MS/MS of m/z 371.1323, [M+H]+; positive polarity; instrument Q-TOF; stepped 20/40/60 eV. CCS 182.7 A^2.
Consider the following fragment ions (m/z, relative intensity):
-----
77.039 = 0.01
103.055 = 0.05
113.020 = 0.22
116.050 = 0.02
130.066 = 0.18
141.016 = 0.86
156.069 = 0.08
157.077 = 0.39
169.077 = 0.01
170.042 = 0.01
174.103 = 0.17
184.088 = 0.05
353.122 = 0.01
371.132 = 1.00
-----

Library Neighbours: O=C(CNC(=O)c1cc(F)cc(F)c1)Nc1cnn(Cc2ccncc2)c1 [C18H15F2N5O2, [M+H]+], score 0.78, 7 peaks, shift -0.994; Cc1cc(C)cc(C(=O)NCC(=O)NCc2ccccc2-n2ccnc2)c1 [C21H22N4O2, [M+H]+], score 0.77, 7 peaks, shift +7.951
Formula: C19H16F2N4O2
Smiles: c1nccn1-c1ccccc1CNC(=O)CNC(=O)c1ccc(F)c(F)c1
